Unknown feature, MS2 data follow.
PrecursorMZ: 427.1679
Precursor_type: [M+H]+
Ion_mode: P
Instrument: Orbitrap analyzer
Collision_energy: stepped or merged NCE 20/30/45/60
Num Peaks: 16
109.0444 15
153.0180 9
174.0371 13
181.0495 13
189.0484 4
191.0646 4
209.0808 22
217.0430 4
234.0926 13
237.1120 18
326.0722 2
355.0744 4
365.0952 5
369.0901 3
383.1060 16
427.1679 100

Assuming [M+H]+, what neutral mass results? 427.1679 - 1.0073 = 426.1606 Da.
Formula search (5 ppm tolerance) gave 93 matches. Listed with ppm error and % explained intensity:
C11H26F4N8OS2 -0.2 ppm, 77%
C21H28F2N2OS2 -1.1 ppm, 81%
C15H22N8O7 -1.2 ppm, 75%
C23H26N2O4S -1.7 ppm, 79%
Rather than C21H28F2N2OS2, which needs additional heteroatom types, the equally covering C23H26N2O4S is selected (-1.7 ppm, RDBE 12).
Interpretation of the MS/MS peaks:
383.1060 C20H19N2O4S+, loss of C3H8
365.0952 C20H17N2O3S+, loss of C3H10O
237.1120 C13H17O4+, loss of C10H10N2S
209.0808 C11H13O4+, loss of C12H14N2S
174.0371 C10H8NS+, loss of C13H19NO4
Bond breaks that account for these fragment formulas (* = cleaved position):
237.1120 *C(=O)c1cc(OCC)c(OCC)c(OCC)c1
174.0371 *Cc1cncc(-c2ccsc2)c1
Structure: CCOc1cc(C(=O)NCc2cncc(-c3ccsc3)c2)cc(OCC)c1OCC (C23H26N2O4S).
